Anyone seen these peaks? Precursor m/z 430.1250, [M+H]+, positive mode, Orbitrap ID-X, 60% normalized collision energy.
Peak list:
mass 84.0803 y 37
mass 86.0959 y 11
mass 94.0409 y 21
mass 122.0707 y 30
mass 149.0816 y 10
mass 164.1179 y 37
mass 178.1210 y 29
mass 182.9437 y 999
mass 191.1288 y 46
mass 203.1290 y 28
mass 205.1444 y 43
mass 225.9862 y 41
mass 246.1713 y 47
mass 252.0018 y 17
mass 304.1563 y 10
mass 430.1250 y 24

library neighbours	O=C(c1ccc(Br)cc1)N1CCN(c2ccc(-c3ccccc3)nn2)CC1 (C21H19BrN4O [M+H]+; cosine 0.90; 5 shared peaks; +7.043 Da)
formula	C20H24BrN5O
diagnostic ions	84.0803 = tetrahydropyridinium (piperidine type)
rdbe	11
groups	amide, benzene ring, piperidine, piperazine, aryl bromide
smiles	O=C(c1ccccc1Br)N1CCN(c2ccc(N3CCCCC3)nn2)CC1
